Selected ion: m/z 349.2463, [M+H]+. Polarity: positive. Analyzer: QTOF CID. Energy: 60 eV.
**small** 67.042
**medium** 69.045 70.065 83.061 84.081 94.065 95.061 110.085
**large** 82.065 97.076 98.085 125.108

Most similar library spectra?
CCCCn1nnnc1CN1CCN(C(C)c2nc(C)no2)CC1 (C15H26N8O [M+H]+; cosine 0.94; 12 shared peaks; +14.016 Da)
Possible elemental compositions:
C16H28N8O (+1.2 ppm), C16H36N4S2 (+2.5 ppm), C11H28F4N8 (+4.9 ppm), C16H33FN4OS (+8.9 ppm); 16 CHNOPSFCl formulas within 10 ppm
Candidate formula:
C16H28N8O
Best-matching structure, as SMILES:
CCCCn1nnnc1CN1CCN(C(C)c2nc(CC)no2)CC1
